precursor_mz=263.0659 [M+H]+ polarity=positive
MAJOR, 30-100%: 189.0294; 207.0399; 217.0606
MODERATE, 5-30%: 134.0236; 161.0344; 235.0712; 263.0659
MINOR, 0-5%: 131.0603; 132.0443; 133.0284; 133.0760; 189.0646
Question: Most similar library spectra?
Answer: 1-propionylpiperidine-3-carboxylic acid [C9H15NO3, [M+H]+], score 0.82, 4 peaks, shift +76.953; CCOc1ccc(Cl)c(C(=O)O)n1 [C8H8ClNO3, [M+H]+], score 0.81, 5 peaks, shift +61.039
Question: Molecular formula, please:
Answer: C12H10N2O5
Question: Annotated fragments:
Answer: 235.0712 C11H11N2O4+, 217.0606 C11H9N2O3+, 207.0399 C9H7N2O4+, 189.0294 C9H5N2O3+, 161.0344 C8H5N2O2+
Question: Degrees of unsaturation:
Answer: 9
Question: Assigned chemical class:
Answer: Diazanaphthalenes / Benzodiazines
Question: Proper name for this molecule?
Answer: cinoxacin
Question: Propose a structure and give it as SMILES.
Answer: CCn1nc(C(=O)O)c(=O)c2cc3c(cc21)OCO3
Question: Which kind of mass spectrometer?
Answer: Orbitrap ID-X
Question: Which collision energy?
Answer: NCE 45%
